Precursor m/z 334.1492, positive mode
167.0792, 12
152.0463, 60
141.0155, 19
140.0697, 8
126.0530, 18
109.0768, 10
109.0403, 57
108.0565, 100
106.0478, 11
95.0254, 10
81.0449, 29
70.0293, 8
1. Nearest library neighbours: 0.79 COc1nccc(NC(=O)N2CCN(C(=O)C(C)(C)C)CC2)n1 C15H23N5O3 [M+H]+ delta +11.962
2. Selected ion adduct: [M+H]+
3. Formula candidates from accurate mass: C14H22F2N3O2P (+0.5 ppm), C13H18F3N5O2 (+2.0 ppm), C10H25ClFN5O2S (+5.3 ppm), C8H25ClN7O3P (-7.7 ppm); 46 CHNOPSFCl formulas within 10 ppm
4. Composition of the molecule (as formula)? C13H18F3N5O2
5. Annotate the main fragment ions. 167.0792 C6H10F3N2+; 152.0463 C6H6N3O2+; 126.0530 C4H7F3N+; 106.0478 C4H6F2N+; 81.0449 C4H5N2+
6. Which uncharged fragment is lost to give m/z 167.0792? C7H9N3O2
7. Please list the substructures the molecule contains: methoxy, tertiary amine, urea, piperazine, pyrimidine, trifluoromethyl
8. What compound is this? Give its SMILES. COc1nccc(NC(=O)N2CCN(CC(F)(F)F)C(C)C2)n1
9. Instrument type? Bruker timsTOF Pro 2
10. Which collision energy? 60 eV
11. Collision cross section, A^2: 177.1
